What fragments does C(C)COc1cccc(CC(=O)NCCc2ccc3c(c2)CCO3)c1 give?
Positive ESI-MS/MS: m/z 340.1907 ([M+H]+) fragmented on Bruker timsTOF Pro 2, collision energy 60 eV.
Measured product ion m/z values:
{147.081, 100};{91.055, 88};{107.050, 81};{128.063, 45};{119.086, 34};{132.058, 29}
{77.039, 28};{127.055, 20};{117.070, 20};{79.055, 20};{103.055, 10};{104.062, 9}
CCS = 186.5
